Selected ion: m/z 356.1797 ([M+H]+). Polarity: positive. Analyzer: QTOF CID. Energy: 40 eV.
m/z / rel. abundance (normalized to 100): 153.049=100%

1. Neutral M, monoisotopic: 355.1718
2. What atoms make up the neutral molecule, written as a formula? C20H25N3OS
3. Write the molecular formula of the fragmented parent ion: C20H26N3OS+
4. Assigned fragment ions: 153.049 C7H9N2S+
5. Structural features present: amide, benzene ring, pyrrolidine, thiazole
6. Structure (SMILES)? C1CC(NC(=O)C2CCCN2c2nccs2)CCC1c1ccccc1
7. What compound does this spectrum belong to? N-(4-phenylcyclohexyl)-1-(1,3-thiazol-2-yl)pyrrolidine-2-carboxamide
